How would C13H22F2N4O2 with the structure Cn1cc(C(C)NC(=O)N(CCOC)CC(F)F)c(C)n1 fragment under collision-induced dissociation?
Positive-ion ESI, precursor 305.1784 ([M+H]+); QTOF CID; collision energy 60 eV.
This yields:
```
70.0297 [15.7]
80.0501 [9.8]
82.0655 [13.8]
97.0768 [75.8]
106.0470 [8.2]
108.0651 [18.1]
123.0925 [100.0]
166.0978 [9.7]
```
Collision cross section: 169.5
